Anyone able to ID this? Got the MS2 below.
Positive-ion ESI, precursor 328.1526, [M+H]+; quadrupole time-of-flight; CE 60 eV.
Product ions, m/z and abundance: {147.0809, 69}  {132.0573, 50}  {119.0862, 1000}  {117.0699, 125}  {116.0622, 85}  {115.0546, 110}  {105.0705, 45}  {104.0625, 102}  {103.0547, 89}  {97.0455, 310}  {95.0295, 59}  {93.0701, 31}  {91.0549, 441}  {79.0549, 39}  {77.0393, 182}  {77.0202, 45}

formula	C17H20F3NO2
smiles	Cc1cc2c(cc1C)OC(C(=O)NCC1(C(F)(F)F)CCC1)C2
